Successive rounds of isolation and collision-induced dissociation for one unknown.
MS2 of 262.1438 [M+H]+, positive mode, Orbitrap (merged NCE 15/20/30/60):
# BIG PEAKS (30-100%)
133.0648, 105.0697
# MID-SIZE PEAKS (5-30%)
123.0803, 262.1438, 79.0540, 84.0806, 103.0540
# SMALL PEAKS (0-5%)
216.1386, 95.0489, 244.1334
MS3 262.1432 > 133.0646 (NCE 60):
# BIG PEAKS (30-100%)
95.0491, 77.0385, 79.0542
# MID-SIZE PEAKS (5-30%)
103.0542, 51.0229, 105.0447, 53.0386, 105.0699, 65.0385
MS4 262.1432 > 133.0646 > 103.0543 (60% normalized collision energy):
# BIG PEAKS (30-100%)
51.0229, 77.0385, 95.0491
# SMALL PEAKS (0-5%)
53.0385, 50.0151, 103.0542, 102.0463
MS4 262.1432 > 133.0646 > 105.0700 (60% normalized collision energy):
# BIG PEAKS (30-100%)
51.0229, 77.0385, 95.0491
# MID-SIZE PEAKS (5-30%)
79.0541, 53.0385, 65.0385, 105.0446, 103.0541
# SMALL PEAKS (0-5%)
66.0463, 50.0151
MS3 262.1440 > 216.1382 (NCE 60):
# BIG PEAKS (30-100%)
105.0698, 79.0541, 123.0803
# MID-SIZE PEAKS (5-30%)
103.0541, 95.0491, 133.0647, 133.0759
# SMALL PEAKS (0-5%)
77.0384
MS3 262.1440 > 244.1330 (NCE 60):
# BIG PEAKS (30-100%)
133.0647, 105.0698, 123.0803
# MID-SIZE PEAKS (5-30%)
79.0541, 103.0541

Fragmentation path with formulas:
C15H20NO3+ -(C6H11NO2)-> C9H9O+ -(CH2O)-> C8H7+
C15H20NO3+ -(C6H11NO2)-> C9H9O+ -(CO)-> C8H9+
C15H20NO3+ -(CH2O2)-> C14H18NO+
C15H20NO3+ -(H2O)-> C15H18NO2+
Question: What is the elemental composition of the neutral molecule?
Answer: C15H19NO3
Question: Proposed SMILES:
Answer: Cc1cc(C)cc(C(=O)N2CCCCC2C(=O)O)c1
Question: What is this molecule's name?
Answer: 1-(3,5-DIMETHYLBENZOYL)PIPERIDINE-2-CARBOXYLIC ACID
